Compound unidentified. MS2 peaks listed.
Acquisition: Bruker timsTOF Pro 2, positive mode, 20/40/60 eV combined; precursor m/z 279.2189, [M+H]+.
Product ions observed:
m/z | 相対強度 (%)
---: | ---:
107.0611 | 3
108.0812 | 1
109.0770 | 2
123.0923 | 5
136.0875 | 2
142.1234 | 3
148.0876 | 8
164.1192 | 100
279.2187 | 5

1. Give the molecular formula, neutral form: C15H26N4O
2. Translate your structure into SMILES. CC1(C)CN(CCN(C)c2nc(C)cc(C)n2)CCO1
